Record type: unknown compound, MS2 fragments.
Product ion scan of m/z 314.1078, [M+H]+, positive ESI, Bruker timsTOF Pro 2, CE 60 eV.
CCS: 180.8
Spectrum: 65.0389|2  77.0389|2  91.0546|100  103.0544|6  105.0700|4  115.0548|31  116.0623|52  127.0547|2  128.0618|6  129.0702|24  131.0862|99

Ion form [M+H]+; neutral M computed as 314.1078 - 1.0073 = 313.1005.
46 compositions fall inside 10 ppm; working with C15H15N5OS (+2.5 ppm; RDBE 11).
Observed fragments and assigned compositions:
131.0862 C10H11+, loss of C5H5N5OS
129.0702 C10H9+, loss of C5H7N5OS
116.0623 C9H8+, loss of C6H8N5OS
115.0548 C9H7+, loss of C6H9N5OS
91.0546 C7H7+, loss of C8H9N5OS; benzyl/tropylium
The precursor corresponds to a C15H15N5OS species with structure c1ncn(Cc2nnc(SCc3ccc4c(c3)CCC4)o2)n1.
